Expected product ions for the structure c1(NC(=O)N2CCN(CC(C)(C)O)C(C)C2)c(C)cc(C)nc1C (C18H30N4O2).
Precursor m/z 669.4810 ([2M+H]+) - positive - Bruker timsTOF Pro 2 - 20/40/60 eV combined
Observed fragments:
335.2458 -> 79 C18H31N4O2+
173.1655 -> 56 C9H21N2O+
163.0878 -> 100 C9H11N2O+
155.1546 -> 15 C9H19N2+
CCS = 281.2
